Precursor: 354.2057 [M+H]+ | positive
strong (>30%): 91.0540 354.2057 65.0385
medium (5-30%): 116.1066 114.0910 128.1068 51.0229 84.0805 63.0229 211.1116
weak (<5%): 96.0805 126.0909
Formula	C22H27NO3
Diagnostic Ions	91.0540 = benzyl/tropylium, 84.0805 = tetrahydropyridinium (piperidine type)
Smiles	Cc1ccccc1OCC(=O)N1CCCC(COCc2ccccc2)C1
Instrument	Orbitrap ID-X, MSn scans merged into one pseudo-MS2
Collision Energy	stepped or merged NCE 20/30/40/60
